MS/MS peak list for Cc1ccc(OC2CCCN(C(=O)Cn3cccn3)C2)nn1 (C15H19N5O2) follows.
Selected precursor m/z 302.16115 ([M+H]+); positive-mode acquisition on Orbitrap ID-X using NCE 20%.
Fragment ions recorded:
192.11317 100 C10H14N3O+
138.06616 9 C6H8N3O+
84.08066 5 C5H10N+
81.04472 3 C4H5N2+
67.05409 2 C5H7+
